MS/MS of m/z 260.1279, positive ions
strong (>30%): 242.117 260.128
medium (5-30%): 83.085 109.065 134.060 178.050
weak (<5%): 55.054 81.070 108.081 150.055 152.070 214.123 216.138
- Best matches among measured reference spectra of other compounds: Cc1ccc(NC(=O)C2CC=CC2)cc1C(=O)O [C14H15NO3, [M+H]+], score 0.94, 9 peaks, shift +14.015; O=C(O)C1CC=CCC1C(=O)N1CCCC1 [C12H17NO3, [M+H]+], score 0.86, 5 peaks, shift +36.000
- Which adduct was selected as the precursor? [M+H]+
- Molecule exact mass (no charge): 259.1208
- Deduce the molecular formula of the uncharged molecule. C15H17NO3
- Which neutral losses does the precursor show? H2O (water) to 242.117; CO2 (carbon dioxide) to 216.138
- Resolved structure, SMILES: Cc1ccc(NC(=O)C2C3CCCC32)cc1C(=O)O
- Instrument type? Orbitrap ID-X
- Collision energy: NCE 20
